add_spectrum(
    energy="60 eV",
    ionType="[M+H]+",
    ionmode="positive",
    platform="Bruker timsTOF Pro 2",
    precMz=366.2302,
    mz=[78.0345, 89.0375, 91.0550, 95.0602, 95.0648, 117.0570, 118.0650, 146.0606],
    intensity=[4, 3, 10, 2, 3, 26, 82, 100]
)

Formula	C21H27N5O
Name	N-{6-azaspiro[2.5]octan-1-yl}-N-[(1-methyl-1H-imidazol-2-yl)methyl]-2,3-dihydro-1H-indole-5-carboxamide
Smiles	Cn1ccnc1CN(C(=O)c1ccc2c(c1)CCN2)C1CC12CCNCC2
